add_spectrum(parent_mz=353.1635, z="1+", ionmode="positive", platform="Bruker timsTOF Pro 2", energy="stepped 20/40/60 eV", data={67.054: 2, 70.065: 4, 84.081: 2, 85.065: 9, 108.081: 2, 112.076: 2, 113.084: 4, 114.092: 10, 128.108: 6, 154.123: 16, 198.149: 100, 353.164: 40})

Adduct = [M+H]+
Precursor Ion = C18H26ClN2O3+
Fragments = 198.149 C11H20NO2+, 154.123 C9H16NO+, 128.108 C7H14NO+, 114.092 C6H12NO+, 85.065 C5H9O+
Formula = C18H25ClN2O3
Groups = amide, tertiary amine, benzene ring, aryl chloride
Smiles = O=C(CN(CC1CCCO1)CC1CCCO1)Nc1ccccc1Cl
